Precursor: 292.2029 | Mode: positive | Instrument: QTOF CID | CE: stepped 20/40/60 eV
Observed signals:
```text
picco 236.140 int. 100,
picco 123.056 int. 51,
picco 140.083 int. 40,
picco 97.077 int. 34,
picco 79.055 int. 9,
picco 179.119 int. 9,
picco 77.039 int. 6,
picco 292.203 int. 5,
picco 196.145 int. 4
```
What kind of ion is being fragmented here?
[M+H]+
Uncharged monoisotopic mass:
291.1947
Which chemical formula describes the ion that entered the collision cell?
C16H26N3O2+
Which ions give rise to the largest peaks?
236.140 C12H18N3O2+; 140.083 C6H10N3O+; 123.056 C6H7N2O+; 97.077 C5H9N2+; 79.055 C6H7+
Which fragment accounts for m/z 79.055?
C6H7+
Observed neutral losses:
C4H8 (butene) to 236.140
Elemental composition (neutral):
C16H25N3O2
Double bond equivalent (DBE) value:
6
Predicted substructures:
amide; alcohol; pyrazole
Elucidated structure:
c1(C)c(C(=O)NC2C=CC(CO)C2)c(C)nn1C(C)(C)C
